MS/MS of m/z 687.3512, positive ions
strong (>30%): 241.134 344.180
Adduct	[2M+H]+
Formula	C19H25N3OS
Rdbe	9
Smiles	Cc1ccc(C(=O)N2CCSCC2)cc1NC1CCCC(C#N)C1
Name	3-{[2-methyl-5-(thiomorpholine-4-carbonyl)phenyl]amino}cyclohexane-1-carbonitrile
Instrument	Bruker timsTOF Pro 2
Collision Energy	40 eV
Ccs	256.2
